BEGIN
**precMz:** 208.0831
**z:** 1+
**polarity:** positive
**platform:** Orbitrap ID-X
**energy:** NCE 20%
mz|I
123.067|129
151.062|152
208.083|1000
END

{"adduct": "[M+H]+", "formula": "C8H9N5O2", "smiles": "Cc1nc2c(=O)n(C)c(=O)nc-2n(C)n1", "name": "3-Methyltoxoflavin"}
